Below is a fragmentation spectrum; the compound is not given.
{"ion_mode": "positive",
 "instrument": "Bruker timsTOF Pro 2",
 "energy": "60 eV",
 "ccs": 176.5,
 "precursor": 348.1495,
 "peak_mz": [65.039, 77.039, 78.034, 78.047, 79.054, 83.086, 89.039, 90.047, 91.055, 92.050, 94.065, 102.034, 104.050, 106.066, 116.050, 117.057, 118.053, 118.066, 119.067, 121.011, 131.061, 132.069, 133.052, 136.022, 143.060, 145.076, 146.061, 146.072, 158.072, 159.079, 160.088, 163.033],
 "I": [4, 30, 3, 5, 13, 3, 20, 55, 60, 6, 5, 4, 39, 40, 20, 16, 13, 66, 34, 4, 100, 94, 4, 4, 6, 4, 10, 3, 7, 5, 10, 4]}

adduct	[M+H]+
formula	C16H21N5O2S
smiles	O=C(Cn1cnnn1)Nc1cccc(CS(=O)C2CCCCC2)c1
